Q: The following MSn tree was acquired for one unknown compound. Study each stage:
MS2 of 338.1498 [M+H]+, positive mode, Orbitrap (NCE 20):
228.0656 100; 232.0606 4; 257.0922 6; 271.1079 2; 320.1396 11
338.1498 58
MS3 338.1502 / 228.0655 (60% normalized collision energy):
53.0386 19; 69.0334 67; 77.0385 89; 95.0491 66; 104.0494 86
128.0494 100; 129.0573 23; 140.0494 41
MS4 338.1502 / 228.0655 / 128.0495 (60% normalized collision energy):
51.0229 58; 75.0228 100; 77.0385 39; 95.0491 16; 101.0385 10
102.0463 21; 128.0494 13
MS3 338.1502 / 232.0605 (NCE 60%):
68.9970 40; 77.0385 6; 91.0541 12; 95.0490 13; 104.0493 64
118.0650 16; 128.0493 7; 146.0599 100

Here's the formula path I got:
C19H20N3O3+, minus C6H10N2 gives C13H10NO3+
FORMULA: C19H19N3O3
SMILES: COc1cc(=O)n(-c2ccccc2)cc1C(=O)NCCn1cccc1
